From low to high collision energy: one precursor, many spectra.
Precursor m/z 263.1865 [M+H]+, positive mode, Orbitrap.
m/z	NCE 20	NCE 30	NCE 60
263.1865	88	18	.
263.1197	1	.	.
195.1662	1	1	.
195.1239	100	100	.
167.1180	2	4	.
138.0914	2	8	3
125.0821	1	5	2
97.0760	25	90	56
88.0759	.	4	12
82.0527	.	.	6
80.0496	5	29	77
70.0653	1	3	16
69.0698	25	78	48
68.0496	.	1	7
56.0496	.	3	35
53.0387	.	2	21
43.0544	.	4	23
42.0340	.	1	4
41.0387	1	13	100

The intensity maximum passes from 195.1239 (C9H15N4O+) at low energy to 41.0387 (C3H5+) at high energy.
1. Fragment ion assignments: 195.1239 C9H15N4O+; 88.0759 C4H10NO+; 80.0496 C5H6N+; 70.0653 C4H8N+; 69.0698 C5H9+; 56.0496 C3H6N+; 53.0387 C4H5+; 43.0544 C3H7+
2. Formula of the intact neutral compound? C14H22N4O
3. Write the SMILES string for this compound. C(=O)(C(C)C)N1CCc2nnn(C3CC(C)C3)c2C1
